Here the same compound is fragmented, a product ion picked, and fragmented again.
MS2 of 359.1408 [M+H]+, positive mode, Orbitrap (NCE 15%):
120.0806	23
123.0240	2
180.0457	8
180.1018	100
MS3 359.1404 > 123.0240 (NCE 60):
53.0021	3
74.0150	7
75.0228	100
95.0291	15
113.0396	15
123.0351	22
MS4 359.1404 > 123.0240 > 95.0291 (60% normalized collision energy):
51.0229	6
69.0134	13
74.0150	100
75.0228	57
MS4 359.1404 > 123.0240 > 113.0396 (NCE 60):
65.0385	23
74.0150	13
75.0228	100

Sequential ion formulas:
C19H20FN2O4+ -(C12H16N2O3)-> C7H4FO+ -(CO)-> C6H4F+
{"formula": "C19H19FN2O4", "smiles": "COC(=O)C(Cc1ccccc1)NC(=O)CNC(=O)c1ccc(F)cc1"}
